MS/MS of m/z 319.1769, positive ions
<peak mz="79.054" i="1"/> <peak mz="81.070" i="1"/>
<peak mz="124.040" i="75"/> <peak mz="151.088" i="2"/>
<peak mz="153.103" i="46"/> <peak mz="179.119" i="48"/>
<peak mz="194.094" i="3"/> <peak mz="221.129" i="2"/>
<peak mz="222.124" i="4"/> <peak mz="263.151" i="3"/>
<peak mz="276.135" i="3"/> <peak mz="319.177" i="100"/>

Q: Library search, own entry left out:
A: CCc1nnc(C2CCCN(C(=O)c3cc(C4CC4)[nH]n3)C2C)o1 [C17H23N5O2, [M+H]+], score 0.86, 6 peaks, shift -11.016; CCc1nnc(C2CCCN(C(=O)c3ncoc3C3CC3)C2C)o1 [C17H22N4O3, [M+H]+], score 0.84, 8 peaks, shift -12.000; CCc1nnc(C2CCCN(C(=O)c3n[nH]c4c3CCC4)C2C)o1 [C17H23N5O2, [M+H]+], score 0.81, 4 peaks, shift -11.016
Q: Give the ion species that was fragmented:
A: [M+H]+
Q: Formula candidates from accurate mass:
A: C9H22N10OS (-0.8 ppm), C16H22N4O3 (+1.4 ppm), C11H25F3N4OS (-1.6 ppm), C13H23FN4O4 (-2.2 ppm), C9H19FN10O2 (+6.2 ppm); 24 CHNOPSFCl formulas within 10 ppm
Q: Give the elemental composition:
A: C16H22N4O3
Q: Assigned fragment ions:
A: 222.124 C11H16N3O2+, 179.119 C10H15N2O+, 153.103 C8H13N2O+, 124.040 C6H6NO2+
Q: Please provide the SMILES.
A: CCc1nnc(C2CCCN(C(=O)c3ncoc3CC)C2C)o1
Q: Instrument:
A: Bruker timsTOF Pro 2
Q: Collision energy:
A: stepped 20/40/60 eV
Q: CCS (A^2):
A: 173.9
